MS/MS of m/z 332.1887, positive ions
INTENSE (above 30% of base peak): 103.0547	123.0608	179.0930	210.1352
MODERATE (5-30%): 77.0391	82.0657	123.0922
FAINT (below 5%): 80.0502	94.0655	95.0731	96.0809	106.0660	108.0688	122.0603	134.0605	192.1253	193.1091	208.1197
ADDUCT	[M+H]+
NEUTRAL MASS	331.1808
FORMULA	C17H22FN5O
SMILES	CNC(=O)c1nc(C2CCN(C(C)c3ccccc3F)CC2)n[nH]1
INSTRUMENT	Bruker timsTOF Pro 2
COLLISION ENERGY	40 eV
CCS	177.5
